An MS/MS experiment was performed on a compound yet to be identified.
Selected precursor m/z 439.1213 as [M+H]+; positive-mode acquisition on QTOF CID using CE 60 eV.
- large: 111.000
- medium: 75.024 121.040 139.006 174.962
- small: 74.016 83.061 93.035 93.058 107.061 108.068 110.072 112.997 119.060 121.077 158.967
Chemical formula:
C19H23ClN4O4S
Propose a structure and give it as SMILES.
c1cnccc1N(CCOC)C(=O)N1CCN(S(=O)(=O)c2ccccc2Cl)CC1
